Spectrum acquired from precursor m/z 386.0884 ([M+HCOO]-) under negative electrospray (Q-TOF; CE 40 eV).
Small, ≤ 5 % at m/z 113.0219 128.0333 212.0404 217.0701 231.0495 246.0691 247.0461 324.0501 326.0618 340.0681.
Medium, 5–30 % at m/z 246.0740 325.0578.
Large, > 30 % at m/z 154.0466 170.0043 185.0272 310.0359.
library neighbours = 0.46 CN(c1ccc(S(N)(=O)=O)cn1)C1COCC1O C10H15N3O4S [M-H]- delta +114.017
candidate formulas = C16H17F2NO3S (+1.4 ppm), C12H21Cl2N3O4 (-2.1 ppm), C11H12F5N5O2 (-2.7 ppm), C9H20ClF3N3O3P (+5.6 ppm), C9H20N5O5PS (-6.1 ppm); 81 CHNOPSFCl formulas within 10 ppm
formula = C16H17F2NO3S
fragments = 310.0359 C14H10F2NO3S-, 246.0740 C14H10F2NO-, 154.0466 C8H6F2N-
smiles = COc1cc(C(C)Nc2ccc(F)c(F)c2)ccc1S(C)(=O)=O
